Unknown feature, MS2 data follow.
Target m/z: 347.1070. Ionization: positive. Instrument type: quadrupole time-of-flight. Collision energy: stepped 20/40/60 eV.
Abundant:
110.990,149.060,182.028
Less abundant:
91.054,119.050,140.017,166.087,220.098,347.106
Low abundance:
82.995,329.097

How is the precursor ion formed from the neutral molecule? [M+H]+. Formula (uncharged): C17H18N2O4S. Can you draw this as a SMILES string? O=C(CCNC(=O)c1ccsc1)NCCc1ccc2c(c1)OCO2.
